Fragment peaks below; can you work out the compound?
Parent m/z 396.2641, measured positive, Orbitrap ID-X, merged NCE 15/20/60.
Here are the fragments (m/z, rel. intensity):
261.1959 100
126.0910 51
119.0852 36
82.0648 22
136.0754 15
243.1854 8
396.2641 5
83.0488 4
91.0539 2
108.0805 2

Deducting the [M+H]+ adduct from the precursor gives 396.2641 - 1.0073 = 395.2568 Da.
There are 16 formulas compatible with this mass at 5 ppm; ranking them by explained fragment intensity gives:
C24H33N3O2 -1.1 ppm, 100%
C17H30FN9O +2.8 ppm, 100%
C21H34FN3O3 -4.0 ppm, 100%
C14H31F2N9O2 -0.1 ppm, 78%
Coverage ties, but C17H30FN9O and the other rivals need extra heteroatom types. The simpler C24H33N3O2 is right (-1.1 ppm; RDBE 10).
How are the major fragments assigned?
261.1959 C16H25N2O+, loss of C8H9NO
136.0754 C8H10NO+, loss of C16H24N2O
126.0910 C7H12NO+, loss of C17H22N2O
119.0852 C9H11+, loss of C15H23N3O2
82.0648 C5H8N+, loss of C19H26N2O2
Likely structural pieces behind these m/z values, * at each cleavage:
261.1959 *N1CCC(CC(=O)NCc2ccc(CC)cc2)CC1
136.0754 *C(=O)c1[nH]c(C)c(C)c1C
119.0852 *Cc1ccc(CC)cc1
82.0648 *C1CCN(*)CC1
Name: N-[(4-ethylphenyl)methyl]-2-[1-(3,4,5-trimethyl-1H-pyrrole-2-carbonyl)piperidin-4-yl]acetamide; Formula: C24H33N3O2; SMILES: O=C(c1[nH]c(C)c(C)c1C)N1CCC(CC(=O)NCc2ccc(CC)cc2)CC1
